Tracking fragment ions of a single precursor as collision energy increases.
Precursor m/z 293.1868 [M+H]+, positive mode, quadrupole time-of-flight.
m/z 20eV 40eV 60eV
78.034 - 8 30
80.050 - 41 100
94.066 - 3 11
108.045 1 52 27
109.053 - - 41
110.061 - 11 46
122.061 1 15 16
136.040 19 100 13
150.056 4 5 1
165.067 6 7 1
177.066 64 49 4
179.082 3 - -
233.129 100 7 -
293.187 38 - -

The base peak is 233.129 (C13H17N2O2+) when the collision energy is low and 80.050 (C5H6N+) when it is high.
{"formula": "C16H24N2O3", "name": "1-methyl-4-(4-propoxyazepane-1-carbonyl)-1,2-dihydropyridin-2-one", "smiles": "CCCOC1CCCN(C(=O)c2ccn(C)c(=O)c2)CC1"}
